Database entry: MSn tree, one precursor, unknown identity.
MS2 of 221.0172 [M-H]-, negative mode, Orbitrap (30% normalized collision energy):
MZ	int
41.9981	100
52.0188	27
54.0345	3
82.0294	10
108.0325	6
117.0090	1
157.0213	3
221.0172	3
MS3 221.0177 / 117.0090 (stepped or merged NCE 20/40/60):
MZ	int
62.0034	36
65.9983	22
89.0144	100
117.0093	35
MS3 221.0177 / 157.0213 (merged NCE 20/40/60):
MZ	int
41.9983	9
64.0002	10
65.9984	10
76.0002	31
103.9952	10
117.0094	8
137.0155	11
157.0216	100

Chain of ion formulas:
C7H4F3N2O3-, minus CH3F3O2 gives C6HN2O-
C7H4F3N2O3-, minus CHFO2 gives C6H3F2N2O-
Suggest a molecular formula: C7H5F3N2O3. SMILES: O=C(O)C1CC1c1nc(C(F)(F)F)no1.
